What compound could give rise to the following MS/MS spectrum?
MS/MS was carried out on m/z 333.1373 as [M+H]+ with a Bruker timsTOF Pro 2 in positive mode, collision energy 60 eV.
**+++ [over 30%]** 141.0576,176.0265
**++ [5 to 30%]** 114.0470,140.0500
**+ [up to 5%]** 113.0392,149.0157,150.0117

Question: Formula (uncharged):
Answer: C18H21ClN2O2
Question: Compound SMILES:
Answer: O=C(O)CC1CCCN(Cc2ccc(Cl)c3cccnc23)CC1
